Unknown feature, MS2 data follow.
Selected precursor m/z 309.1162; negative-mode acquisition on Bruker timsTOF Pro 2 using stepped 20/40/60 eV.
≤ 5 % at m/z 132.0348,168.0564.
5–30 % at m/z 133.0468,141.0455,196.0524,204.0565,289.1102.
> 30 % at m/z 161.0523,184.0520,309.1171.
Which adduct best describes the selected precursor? [M-H]-
Mass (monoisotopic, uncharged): 310.1230
Elemental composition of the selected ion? C17H14FN4O-
Propose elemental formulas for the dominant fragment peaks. 289.1102 C17H13N4O-; 196.0524 C11H6N3O-; 184.0520 C10H6N3O-; 161.0523 C9H6FN2-; 141.0455 C9H5N2-
Empirical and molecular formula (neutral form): C17H15FN4O
Which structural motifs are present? amide; benzene ring; pyridine; pyrazole; aryl fluoride
Suggested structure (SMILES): O=C(NCCc1cccnc1)c1c[nH]nc1-c1ccccc1F
